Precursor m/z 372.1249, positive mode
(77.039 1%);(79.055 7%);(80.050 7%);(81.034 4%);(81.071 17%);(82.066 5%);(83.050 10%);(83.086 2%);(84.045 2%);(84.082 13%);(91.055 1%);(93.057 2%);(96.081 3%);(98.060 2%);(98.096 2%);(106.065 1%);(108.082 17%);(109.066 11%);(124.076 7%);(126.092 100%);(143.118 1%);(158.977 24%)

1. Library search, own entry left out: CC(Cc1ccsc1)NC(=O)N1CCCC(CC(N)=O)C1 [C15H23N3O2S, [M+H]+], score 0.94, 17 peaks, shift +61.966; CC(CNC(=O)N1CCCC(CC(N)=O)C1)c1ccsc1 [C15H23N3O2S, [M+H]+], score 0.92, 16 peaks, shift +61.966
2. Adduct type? [M+H]+
3. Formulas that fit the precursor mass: C13H23F6NS2 (0.0 ppm), C17H23Cl2N3O2 (+2.4 ppm), C12H23ClFN5O3S (-4.8 ppm), C12H19F2N3O8 (+9.7 ppm); 105 CHNOPSFCl formulas within 10 ppm
4. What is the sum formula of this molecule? C17H23Cl2N3O2
5. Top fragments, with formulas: 158.977 C7H5Cl2+, 126.092 C7H12NO+, 108.082 C7H10N+
6. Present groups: amide; urea; benzene ring; piperidine; aryl chloride
7. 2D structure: CC(CNC(=O)N1CCCC(CC(N)=O)C1)c1c(Cl)cccc1Cl
8. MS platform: Bruker timsTOF Pro 2
9. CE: 60 eV
10. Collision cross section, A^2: 175.8
